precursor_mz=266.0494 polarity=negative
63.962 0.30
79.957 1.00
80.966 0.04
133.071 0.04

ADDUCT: [M-H]-
FORMULA: C12H13NO4S
RDBE: 7
SMILES: C#CCN(CC(=O)O)S(=O)(=O)Cc1ccccc1
INSTRUMENT: Bruker timsTOF Pro 2
COLLISION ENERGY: 60 eV
CCS: 157.6
